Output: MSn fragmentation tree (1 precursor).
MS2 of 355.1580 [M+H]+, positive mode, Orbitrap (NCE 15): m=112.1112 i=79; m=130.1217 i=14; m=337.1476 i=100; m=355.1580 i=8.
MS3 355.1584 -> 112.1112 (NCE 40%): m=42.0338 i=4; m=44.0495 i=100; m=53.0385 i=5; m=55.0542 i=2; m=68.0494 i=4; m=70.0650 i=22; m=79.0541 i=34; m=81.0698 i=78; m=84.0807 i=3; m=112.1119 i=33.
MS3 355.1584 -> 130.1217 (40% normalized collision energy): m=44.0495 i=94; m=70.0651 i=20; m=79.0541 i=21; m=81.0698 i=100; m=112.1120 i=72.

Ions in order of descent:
C18H25ClFN2O2+ -(C11H11ClFNO2)-> C7H14N+
C18H25ClFN2O2+ -(C11H9ClFNO)-> C7H16NO+
Proposed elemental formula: C18H24ClFN2O2
Give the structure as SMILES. C1(O)(CN(C)C(=O)NC2CC(c3ccc(F)c(Cl)c3)C2)CCCC1
